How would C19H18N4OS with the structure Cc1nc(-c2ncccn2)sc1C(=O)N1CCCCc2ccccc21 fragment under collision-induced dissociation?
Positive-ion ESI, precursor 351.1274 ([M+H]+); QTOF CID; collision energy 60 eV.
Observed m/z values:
204.0239 10 C9H6N3OS+
178.0439 11 C8H8N3S+
176.0285 15 C8H6N3S+
132.0453 100 C8H6NO+
128.0504 8 C9H6N+
106.0409 15
104.0509 13 C7H6N+
77.0396 7 C6H5+
